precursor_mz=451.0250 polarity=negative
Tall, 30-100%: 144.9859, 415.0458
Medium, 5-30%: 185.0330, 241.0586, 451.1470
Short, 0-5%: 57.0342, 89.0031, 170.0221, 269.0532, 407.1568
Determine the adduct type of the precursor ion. [M+Cl]-
Formula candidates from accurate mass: C13H19ClF2N4O3S2 (+0.2 ppm), C18H13ClF4N2O3 (+1.2 ppm), C10H18Cl2N8O4S (+1.7 ppm), C13H16N6O6S2 (-4.0 ppm); 142 CHNOPSFCl formulas within 5 ppm
Write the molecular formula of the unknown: C18H13ClF4N2O3
Elucidated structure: CC(O)(COc1ccc(Cl)c(F)c1)C(=O)Nc1ccc(C#N)c(C(F)(F)F)c1
Identify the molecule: S-23
Instrument: Orbitrap ID-X, MSn scans merged into one pseudo-MS2
Energy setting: NCE 15/20/40/60 merged
